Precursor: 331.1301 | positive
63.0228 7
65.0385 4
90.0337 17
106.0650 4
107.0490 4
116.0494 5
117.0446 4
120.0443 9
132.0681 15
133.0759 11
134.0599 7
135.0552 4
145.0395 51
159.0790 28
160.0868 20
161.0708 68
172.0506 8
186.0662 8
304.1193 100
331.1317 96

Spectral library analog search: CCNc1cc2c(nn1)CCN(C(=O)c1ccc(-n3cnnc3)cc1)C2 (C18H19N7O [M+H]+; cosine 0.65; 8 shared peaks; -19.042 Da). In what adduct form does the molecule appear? [M+H]+. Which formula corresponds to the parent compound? C18H14N6O. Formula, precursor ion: C18H15N6O+. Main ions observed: 186.0662 C10H8N3O+, 172.0506 C9H6N3O+, 160.0868 C9H10N3+, 159.0790 C9H9N3+, 120.0443 C7H6NO+, 107.0490 C7H7O+, 90.0337 C6H4N+. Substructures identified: amide, benzene ring, imidazole. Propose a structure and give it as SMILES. O=C(Nc1ccc(-n2ccnc2)cc1)c1ccc(-n2cnnc2)cc1. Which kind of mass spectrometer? Orbitrap ID-X, MSn scans merged into one pseudo-MS2. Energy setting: stepped or merged NCE 20/40/45/60.
